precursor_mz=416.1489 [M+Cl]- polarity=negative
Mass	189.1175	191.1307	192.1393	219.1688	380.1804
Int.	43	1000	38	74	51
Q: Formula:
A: C20H23N5O3
Q: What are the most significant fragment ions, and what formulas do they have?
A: 191.1307 C10H15N4-
Q: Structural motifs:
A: amide, lactam, benzene ring, piperidine
Q: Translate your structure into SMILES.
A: C1Oc2ccccc2N(CC(=O)N2CCCC(c3n[nH]c(C4CC4)n3)C2)C1=O
Q: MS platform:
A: Bruker timsTOF Pro 2
Q: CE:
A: 40 eV
Q: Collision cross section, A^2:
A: 203.9
